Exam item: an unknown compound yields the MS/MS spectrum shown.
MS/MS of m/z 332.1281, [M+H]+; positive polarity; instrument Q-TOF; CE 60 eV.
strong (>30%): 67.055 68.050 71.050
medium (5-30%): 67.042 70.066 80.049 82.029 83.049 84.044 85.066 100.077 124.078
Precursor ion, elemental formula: C13H22N3O5S+. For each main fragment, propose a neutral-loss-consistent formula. 100.077 C5H10NO+, 85.066 C5H9O+, 83.049 C5H7O+, 82.029 C4H4NO+, 71.050 C4H7O+, 70.066 C4H8N+, 68.050 C4H6N+, 67.055 C5H7+. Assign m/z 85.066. C5H9O+. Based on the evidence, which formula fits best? C13H21N3O5S. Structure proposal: COC1CC(c2nc(C)no2)N(S(=O)(=O)CC2CCCO2)C1.
